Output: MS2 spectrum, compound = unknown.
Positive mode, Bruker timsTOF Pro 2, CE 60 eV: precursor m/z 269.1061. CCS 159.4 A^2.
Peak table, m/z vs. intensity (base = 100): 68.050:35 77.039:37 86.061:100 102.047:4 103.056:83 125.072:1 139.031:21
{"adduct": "[M+H]+", "formula": "C13H17ClN2O2", "name": "N-[2-(2-chlorophenyl)ethyl]-4-hydroxypyrrolidine-2-carboxamide", "smiles": "O=C(NCCc1ccccc1Cl)C1CC(O)CN1"}
